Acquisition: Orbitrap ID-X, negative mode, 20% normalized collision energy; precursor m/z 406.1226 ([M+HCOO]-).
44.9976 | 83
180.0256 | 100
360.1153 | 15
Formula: C18H17F2N3O3
Fragments: 360.1153 C18H16F2N3O3-
Smiles: c1(C)noc(C)c1CCC(=O)NCc1cc(-c2ccc(F)cc2F)on1
